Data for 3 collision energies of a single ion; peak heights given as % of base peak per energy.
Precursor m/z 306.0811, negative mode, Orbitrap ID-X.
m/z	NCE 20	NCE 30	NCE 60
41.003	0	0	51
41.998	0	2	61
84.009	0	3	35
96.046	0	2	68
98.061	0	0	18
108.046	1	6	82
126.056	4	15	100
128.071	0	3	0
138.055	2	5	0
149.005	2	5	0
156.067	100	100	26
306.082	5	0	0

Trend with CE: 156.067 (C7H10NO3-) dominant early, 126.056 (C6H8NO2-) dominant late.
- What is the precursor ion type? [M-H]-
- Assigned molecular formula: C15H17NO4S
- Name: N-{2-hydroxy-2-[5-(thiophen-2-yl)furan-2-yl]ethyl}oxolane-3-carboxamide
- Annotation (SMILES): O=C(NCC(O)c1ccc(-c2cccs2)o1)C1CCOC1
